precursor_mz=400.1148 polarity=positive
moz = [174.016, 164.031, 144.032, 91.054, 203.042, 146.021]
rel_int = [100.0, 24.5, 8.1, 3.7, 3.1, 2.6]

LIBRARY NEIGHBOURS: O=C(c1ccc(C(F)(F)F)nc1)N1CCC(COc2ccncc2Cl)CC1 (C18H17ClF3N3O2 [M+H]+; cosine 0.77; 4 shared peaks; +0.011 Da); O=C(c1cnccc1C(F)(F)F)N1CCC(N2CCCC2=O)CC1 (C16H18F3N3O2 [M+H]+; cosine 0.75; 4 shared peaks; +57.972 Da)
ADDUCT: [M+H]+
FORMULA: C17H17ClF3N5O
FRAGMENTS: 203.042 C8H6F3N2O+, 174.016 C7H3F3NO+
GROUPS: amide; pyridine; piperidine; pyrimidine; trifluoromethyl; aryl chloride
SMILES: C(F)(F)(F)c1ccc(C(=O)N2CCC(N(C)c3ncc(Cl)cn3)CC2)cn1
NAME: 5-chloro-N-methyl-N-{1-[6-(trifluoromethyl)pyridine-3-carbonyl]piperidin-4-yl}pyrimidin-2-amine
INSTRUMENT: Orbitrap ID-X
COLLISION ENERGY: NCE 60
